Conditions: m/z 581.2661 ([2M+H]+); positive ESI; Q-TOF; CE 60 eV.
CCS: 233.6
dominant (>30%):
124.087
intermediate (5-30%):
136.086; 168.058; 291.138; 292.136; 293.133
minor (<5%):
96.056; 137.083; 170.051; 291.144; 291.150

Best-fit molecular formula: C15H19ClN4. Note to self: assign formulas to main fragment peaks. 291.138 C15H20ClN4+; 168.058 C9H11ClN+; 137.083 C6H9N4+; 136.086 C7H10N3+; 124.087 C6H10N3+; 96.056 C4H6N3+. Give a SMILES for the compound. CCc1ccc(NCc2nnc3n2CCCC3)cc1Cl. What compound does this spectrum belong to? 3-chloro-4-ethyl-N-({5H,6H,7H,8H-[1,2,4]triazolo[4,3-a]pyridin-3-yl}methyl)aniline.
